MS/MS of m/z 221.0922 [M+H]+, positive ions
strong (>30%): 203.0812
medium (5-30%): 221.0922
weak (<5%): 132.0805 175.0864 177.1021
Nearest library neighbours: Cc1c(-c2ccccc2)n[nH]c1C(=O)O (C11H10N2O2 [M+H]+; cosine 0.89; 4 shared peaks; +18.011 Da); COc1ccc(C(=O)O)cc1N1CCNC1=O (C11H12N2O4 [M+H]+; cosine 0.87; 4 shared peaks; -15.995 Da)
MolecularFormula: C11H12N2O3
Precursor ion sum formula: C11H13N2O3+
Write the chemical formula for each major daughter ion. 203.0812 C11H11N2O2+, 132.0805 C9H10N+
Structure, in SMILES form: Cc1c(C(=O)O)cccc1N1CCNC1=O
Instrument: Orbitrap ID-X
Energy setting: NCE 20
